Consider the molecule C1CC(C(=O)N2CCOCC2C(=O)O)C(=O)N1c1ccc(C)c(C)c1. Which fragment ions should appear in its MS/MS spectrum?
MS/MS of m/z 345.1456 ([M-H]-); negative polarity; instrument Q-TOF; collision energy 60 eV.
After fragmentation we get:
MZ = np.array([130.051,160.113,120.082,144.082,158.098,188.109,156.082])
intensity = np.array([100,34,9,7,5,4,4])
